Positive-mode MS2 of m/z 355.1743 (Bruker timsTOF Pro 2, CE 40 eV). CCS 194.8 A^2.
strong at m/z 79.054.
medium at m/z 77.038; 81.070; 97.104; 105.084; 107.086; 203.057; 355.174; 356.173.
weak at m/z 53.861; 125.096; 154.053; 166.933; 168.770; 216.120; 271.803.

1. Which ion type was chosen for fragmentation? [M+Na]+
2. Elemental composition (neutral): C17H24N4O3
3. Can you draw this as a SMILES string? CCOC1CC(Nc2c(C#N)c(=O)n(C)c(=O)n2C)C12CCCC2
